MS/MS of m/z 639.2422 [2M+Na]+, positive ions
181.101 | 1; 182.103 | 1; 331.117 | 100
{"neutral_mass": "308.1273", "formula": "C17H16N4O2", "rdbe": "12", "smiles": "Cc1cccc(-c2ccc(CNC(=O)c3nc(=O)[nH][nH]3)cc2)c1", "instrument": "Bruker timsTOF Pro 2", "collision_energy": "stepped 20/40/60 eV", "ccs": "245.8"}
